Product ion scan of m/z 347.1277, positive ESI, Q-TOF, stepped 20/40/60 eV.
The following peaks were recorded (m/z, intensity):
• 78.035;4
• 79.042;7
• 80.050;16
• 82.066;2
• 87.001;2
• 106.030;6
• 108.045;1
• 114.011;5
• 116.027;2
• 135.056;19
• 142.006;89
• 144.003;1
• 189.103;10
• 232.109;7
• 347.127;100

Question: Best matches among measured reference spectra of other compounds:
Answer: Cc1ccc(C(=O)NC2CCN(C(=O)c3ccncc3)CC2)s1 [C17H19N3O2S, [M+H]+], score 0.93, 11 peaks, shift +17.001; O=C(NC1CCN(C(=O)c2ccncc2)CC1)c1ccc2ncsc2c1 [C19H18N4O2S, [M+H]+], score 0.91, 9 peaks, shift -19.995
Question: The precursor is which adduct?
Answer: [M+H]+
Question: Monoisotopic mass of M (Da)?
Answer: 346.1197
Question: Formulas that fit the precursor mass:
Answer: C17H19ClN4O2 (+2.2 ppm), C16H19N4O3P (+2.7 ppm), C17H24F2OS2 (-9.4 ppm); 87 CHNOPSFCl formulas within 10 ppm
Question: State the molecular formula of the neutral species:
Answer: C17H19ClN4O2
Question: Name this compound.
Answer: 4-chloro-1-methyl-N-[1-(pyridine-4-carbonyl)piperidin-4-yl]-1H-pyrrole-2-carboxamide
Question: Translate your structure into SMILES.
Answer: Cn1cc(Cl)cc1C(=O)NC1CCN(C(=O)c2ccncc2)CC1
